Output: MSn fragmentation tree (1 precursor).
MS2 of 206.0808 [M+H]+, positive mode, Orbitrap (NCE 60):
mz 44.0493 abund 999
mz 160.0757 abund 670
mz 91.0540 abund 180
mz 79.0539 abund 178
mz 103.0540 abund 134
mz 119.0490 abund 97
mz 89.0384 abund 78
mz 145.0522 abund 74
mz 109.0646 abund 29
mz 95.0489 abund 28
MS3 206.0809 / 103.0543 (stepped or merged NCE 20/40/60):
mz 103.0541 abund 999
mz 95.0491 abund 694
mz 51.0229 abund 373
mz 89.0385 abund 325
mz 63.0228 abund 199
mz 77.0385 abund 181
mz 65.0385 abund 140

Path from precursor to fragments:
C11H12NO3+, minus C3H5NO3 gives C8H7+
Question: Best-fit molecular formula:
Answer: C11H11NO3
Question: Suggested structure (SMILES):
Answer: CN1CC(C(=O)O)c2ccccc2C1=O
